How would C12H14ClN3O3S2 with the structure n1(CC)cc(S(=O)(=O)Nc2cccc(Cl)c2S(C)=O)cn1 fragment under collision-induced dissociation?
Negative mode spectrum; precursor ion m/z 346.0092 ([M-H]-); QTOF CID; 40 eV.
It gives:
95.0618:17[C5H7N2-] 125.0026:3 135.9855:8[C6H2NOS-] 159.0234:37[C5H7N2O2S-] 171.9630:19[C6H3ClNOS-] 178.0062:5 181.9825:4 204.0345:10 218.0496:4 252.0014:4[C10H7ClN3OS-] 266.0165:23[C11H9ClN3OS-] 282.0108:10[C11H9ClN3O2S-] 284.0294:4[C11H11ClN3O2S-] 313.9840:17[C11H9ClN3O2S2-] 329.9777:3[C11H9ClN3O3S2-] 330.9872:100[C11H10ClN3O3S2-]
